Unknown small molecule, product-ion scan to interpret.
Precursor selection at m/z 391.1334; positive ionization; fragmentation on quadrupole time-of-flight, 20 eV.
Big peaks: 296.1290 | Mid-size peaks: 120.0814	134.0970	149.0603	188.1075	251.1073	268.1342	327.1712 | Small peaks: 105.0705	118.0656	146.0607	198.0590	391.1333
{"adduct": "[M+H]+", "formula": "C19H22N2O5S", "smiles": "CNS(=O)(=O)Cc1ccccc1CNC(=O)C1Oc2ccccc2OC1C"}
